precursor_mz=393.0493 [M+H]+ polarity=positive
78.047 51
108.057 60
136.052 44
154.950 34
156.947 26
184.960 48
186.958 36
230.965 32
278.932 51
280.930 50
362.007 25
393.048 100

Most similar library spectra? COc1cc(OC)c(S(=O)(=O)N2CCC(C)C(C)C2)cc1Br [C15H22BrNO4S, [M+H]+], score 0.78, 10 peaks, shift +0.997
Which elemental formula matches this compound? C14H21BrN2O4S
Precursor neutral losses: CH5N (methylamine) to 362.007
Functional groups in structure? methoxy; secondary amine; sulfonamide; benzene ring; piperidine; aryl bromide
2D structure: CNC1CCN(S(=O)(=O)c2cc(Br)c(OC)cc2OC)CC1
Instrument: Bruker timsTOF Pro 2
CE: stepped 20/40/60 eV
CCS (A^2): 183.1
